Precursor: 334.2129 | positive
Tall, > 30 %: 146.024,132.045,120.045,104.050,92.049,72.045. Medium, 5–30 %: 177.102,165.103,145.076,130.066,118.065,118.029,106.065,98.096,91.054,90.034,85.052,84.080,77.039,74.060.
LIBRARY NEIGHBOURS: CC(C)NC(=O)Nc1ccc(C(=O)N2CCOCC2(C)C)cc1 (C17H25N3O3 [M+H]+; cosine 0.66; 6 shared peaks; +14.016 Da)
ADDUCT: [M+H]+
CANDIDATE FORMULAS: C18H27N3O3 (+1.1 ppm), C16H29F2N3S (+1.8 ppm), C13H28ClN7O (+3.7 ppm), C12H28N7O2P (+4.2 ppm), C16H26F3N3O (+8.5 ppm); 17 CHNOPSFCl formulas within 10 ppm
FORMULA: C18H27N3O3
PRECURSOR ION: C18H28N3O3+
FRAGMENTS: 146.024 C8H4NO2+, 132.045 C8H6NO+, 120.045 C7H6NO+, 118.065 C8H8N+, 106.065 C7H8N+, 104.050 C7H6N+, 92.049 C6H6N+, 72.045 C3H6NO+
GROUPS: amide; tertiary amine; benzene ring; morpholine
SMILES: N(C)(C)C(=O)c1cccc(NC(=O)CN2CCOCC2(C)CC)c1
INSTRUMENT: Bruker timsTOF Pro 2
COLLISION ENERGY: 60 eV
CCS: 182.1
